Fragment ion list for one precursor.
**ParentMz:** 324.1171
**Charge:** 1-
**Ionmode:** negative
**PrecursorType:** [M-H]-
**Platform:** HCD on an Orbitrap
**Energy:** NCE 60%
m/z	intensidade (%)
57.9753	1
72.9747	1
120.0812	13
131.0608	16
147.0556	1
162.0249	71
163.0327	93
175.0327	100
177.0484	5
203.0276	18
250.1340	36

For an [M-H]- ion, the uncharged species has mass 324.1171 + 1.0073 = 325.1244 Da.
Filtering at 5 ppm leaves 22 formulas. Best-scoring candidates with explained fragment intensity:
C8H17F2N9OS -0.3 ppm, 90%
C18H19N3OS -1.6 ppm, 100%
C11H16FN9S +3.2 ppm, 94%
C11H16FN9S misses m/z 72.9747; C18H19N3OS gets it as C2HOS-.
Assigned: C18H19N3OS; ppm error -1.6; rings + double bonds 11.
Candidate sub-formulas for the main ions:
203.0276 C10H7N2OS-, loss of C8H11N
177.0484 C9H9N2S-, loss of C9H9NO
175.0327 C9H7N2S-, loss of C9H11NO
163.0327 C8H7N2S-, loss of C10H11NO
162.0249 C8H6N2S-, loss of C10H12NO
131.0608 C8H7N2-, loss of C10H11NOS
120.0812 C8H10N-, loss of C10H8N2OS
Fragment-to-structure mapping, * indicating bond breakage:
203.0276 *C(=O)CSc1nc2ccc(C)cc2[nH]1
177.0484 *CSc1nc2ccc(C)cc2[nH]1
175.0327 *CSc1nc2ccc(C)cc2[nH]1
163.0327 *Sc1nc2ccc(C)cc2[nH]1
Everything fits Cc1ccc2nc(SCC(=O)Nc3ccc(C)c(C)c3)[nH]c2c1, a C18H19N3OS molecule.
